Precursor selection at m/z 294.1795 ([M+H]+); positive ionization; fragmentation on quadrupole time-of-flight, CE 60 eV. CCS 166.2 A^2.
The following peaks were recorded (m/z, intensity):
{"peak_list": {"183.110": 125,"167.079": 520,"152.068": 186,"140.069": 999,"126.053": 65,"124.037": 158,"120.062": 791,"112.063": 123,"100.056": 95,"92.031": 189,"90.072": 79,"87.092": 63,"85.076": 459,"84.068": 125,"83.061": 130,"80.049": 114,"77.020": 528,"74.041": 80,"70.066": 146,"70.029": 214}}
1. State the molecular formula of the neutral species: C13H22F3N3O
2. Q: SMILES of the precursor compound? C1CN(C(=O)NCCC2CC2)CCN1C(C)C(F)(F)F
